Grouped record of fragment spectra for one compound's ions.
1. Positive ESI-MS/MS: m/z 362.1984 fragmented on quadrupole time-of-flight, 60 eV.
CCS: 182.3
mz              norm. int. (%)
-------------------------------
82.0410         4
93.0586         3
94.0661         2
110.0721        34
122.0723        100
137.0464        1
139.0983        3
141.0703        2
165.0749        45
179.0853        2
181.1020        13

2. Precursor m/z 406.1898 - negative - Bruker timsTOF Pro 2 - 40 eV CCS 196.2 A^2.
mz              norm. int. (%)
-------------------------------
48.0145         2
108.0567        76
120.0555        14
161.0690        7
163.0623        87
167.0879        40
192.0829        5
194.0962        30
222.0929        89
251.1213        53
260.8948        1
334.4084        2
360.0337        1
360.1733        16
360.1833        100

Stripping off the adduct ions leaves 361.1911 from 362.1984 as [M+H]+; 361.1916 from 406.1898 as [M+HCOO]-.
{"formula": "C21H23N5O", "fragments": "from the [M+H]+ precursor, 181.1020 C14H13+; 122.0723 C6H8N3+; 110.0721 C5H8N3+; 82.0410 C3H4N3+", "smiles": "Cc1cccc(-c2cccc(CNC(=O)NCc3nnc4n3CCC4)c2)c1"}
